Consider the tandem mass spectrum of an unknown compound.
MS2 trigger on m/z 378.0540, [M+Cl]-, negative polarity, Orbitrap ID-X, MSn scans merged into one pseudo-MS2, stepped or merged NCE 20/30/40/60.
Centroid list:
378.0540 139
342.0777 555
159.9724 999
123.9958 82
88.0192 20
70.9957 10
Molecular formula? C15H19Cl2N3O2. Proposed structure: O=C(Nc1ccc(Cl)c(Cl)c1)NC1CN(C2CCOCC2)C1.
